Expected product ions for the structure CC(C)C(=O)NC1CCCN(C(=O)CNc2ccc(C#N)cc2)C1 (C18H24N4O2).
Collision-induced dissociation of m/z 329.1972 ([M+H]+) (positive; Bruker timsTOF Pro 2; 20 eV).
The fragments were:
S (> 30 %) at m/z 171.1500 [C9H19N2O+], 229.0978, 259.1563 [C14H19N4O+], 329.1979 [C18H25N4O2+].
M (5–30 %) at m/z 84.0808 [C5H10N+], 101.1074 [C5H13N2+], 131.0609 [C8H7N2+], 242.1288 [C14H16N3O+].
W (≤ 5 %) at m/z 71.0492 [C4H7O+], 201.1030 [C12H13N2O+].
